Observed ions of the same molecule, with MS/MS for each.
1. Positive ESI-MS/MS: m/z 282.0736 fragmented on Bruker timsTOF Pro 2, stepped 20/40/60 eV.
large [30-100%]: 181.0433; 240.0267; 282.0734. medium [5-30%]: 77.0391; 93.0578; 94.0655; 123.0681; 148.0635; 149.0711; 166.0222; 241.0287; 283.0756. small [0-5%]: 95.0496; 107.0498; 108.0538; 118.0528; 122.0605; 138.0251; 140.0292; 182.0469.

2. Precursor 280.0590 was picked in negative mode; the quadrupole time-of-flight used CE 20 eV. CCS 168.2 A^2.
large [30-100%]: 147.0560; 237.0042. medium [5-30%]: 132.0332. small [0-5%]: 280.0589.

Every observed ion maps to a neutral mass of 281.0663 from 282.0736 as [M+H]+, 281.0663 from 280.0590 as [M-H]-.
- Based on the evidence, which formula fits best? C12H15N3OS2
- Major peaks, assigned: from the [M-H]- precursor, 237.0042 C9H7N3OS2-
- Structure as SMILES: COc1cccc(Nc2nnc(SC(C)C)s2)c1
